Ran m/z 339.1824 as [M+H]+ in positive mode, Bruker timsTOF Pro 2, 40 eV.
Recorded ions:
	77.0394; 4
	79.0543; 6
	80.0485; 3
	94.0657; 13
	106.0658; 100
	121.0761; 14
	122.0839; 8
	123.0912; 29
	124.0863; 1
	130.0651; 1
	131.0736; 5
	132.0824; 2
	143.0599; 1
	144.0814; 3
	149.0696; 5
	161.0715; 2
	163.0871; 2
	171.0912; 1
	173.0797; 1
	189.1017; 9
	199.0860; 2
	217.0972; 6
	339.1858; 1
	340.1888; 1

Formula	C19H22N4O2
Name	(1R,2R)-N1,N2-bis[(3-methylpyridin-4-yl)methyl]cyclopropane-1,2-dicarboxamide
Smiles	c1cncc(C)c1CNC(=O)C1CC1C(=O)NCc1ccncc1C
